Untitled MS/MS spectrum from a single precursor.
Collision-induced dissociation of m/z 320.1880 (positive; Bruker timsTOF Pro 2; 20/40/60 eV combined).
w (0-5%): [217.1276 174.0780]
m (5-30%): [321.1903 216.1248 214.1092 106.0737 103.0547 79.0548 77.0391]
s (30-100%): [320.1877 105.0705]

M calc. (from [M+H]+): 320.1880 - 1.0073 = 319.1807 Da
Searched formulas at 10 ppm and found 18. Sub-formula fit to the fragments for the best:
C16H22FN5O -0.4 ppm, 91%
C19H21N5 +3.2 ppm, 90%
C16H25N5S -7.3 ppm, 90%
C18H25NO4 +7.4 ppm, 88%
Coverage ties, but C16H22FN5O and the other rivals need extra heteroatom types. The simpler C19H21N5 is right (+3.2 ppm; RDBE 12).
Key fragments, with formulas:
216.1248 C11H14N5+, loss of C8H8
105.0705 C8H9+, loss of C11H13N5
103.0547 C8H7+, loss of C11H15N5
79.0548 C6H7+, loss of C13H15N5
77.0391 C6H5+, loss of C13H17N5; phenyl
Each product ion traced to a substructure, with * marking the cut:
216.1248 *n1c(-c2ccccn2)nnc1N1CCCC1
105.0705 *Cc1ccccc1C
103.0547 *Cc1ccccc1C
79.0548 *c1ccccc1*
Pretty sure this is 2-{4-[(2-methylphenyl)methyl]-5-(pyrrolidin-1-yl)-4H-1,2,4-triazol-3-yl}pyridine, C19H21N5, SMILES Cc1ccccc1Cn1c(-c2ccccn2)nnc1N1CCCC1.
